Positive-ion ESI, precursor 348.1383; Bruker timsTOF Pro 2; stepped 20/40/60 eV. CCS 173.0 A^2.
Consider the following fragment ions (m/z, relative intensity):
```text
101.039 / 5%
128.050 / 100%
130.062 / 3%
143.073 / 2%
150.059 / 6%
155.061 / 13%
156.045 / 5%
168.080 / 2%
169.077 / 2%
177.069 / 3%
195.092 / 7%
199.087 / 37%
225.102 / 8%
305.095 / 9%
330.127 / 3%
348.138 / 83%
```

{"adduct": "[M+H]+", "formula": "C17H21N3O3S", "precursor_ion": "C17H22N3O3S+", "fragments": "199.087 C12H11N2O+, 155.061 C10H7N2+, 128.050 C9H6N+", "smiles": "CS(=O)(=O)CCN1CCN(C(=O)c2nccc3ccccc23)CC1", "name": "1-[4-(2-methanesulfonylethyl)piperazine-1-carbonyl]isoquinoline"}
